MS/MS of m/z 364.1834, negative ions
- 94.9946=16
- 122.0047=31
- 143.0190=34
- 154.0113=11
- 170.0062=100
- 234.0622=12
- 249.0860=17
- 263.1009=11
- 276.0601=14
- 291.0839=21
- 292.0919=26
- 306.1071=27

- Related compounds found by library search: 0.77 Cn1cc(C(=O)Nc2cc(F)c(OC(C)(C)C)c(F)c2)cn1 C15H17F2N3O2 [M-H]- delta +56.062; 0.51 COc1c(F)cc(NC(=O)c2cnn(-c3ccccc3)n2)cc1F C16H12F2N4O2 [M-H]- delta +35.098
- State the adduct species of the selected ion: [M-H]-
- Candidate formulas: C19H25F2N3O2 (-2.2 ppm), C15H21F2N9 (+5.1 ppm), C11H24FN9O4 (-7.8 ppm); 43 CHNOPSFCl formulas within 10 ppm
- MolecularFormula: C19H25F2N3O2
- Main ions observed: 306.1071 C15H14F2N3O2-; 292.0919 C14H12F2N3O2-; 170.0062 C7H2F2NO2-; 143.0190 C6H3F2NO-; 122.0047 C6HFNO-
- Top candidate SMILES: Cn1cc(C(=O)Nc2cc(F)c(OC(C)(C)C)c(F)c2)c(C(C)(C)C)n1
- Which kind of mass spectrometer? Bruker timsTOF Pro 2
- Energy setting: 60 eV
- Collision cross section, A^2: 197.9
